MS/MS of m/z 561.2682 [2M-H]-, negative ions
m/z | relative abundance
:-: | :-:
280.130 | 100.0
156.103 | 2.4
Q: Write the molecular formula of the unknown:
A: C13H19N3O4
Q: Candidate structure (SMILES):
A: CC(C(=O)Nc1ccn(CC(=O)O)n1)C1CCOCC1
Q: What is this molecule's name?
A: 2-{3-[2-(oxan-4-yl)propanamido]-1H-pyrazol-1-yl}acetic acid
Q: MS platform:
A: Bruker timsTOF Pro 2
Q: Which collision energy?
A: 20 eV
Q: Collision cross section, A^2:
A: 238.1
